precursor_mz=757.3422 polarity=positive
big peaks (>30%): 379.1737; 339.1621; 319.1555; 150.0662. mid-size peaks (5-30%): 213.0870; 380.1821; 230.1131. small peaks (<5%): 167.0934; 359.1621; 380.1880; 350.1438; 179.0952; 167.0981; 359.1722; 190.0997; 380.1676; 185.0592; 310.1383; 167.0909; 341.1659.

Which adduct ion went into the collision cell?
[2M+H]+
Formula:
C19H21F3N4O
Which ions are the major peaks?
379.1737 C19H22F3N4O+, 339.1621 C19H20FN4O+, 319.1555 C19H19N4O+, 150.0662 C7H8N3O+
Structural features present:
amide; secondary amine; benzene ring; pyrrolidine; pyrazole; trifluoromethyl
Which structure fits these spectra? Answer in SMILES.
CC1(c2ccc(C(F)(F)F)cc2)CCCN1C(=O)c1[nH]nc2c1CNCC2
Proposed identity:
2-methyl-1-{2H,4H,5H,6H,7H-pyrazolo[4,3-c]pyridine-3-carbonyl}-2-[4-(trifluoromethyl)phenyl]pyrrolidine
Instrument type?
Bruker timsTOF Pro 2
Collision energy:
60 eV
Collision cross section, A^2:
255.8
